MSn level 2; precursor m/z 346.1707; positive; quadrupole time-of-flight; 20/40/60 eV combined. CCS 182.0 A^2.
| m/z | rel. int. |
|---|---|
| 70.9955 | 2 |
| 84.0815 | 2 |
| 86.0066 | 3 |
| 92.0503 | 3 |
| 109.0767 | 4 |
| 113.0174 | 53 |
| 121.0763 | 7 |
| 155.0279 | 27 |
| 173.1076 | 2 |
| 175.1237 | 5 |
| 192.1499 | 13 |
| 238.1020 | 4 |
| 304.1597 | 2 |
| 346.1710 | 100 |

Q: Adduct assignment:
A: [M+H]+
Q: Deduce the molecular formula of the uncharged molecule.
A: C17H23N5OS
Q: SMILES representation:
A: c1(NC(C)=O)nc(CN2CCC(CNc3cc(C)ccn3)C2)cs1
